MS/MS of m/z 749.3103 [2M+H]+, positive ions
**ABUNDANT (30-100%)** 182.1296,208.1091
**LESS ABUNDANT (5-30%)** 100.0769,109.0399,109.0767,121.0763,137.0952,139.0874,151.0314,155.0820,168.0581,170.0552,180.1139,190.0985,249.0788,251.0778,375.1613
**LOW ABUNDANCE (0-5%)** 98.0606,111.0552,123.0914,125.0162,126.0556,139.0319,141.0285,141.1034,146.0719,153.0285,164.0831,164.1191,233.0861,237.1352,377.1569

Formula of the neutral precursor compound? C19H23ClN4O2
Molecular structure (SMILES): Cn1cc(C2(C)CN(C(=O)NC3CC3c3ccc(Cl)cc3)CCO2)cn1
Which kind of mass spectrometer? Bruker timsTOF Pro 2
Energy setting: 60 eV
CCS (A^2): 254.9
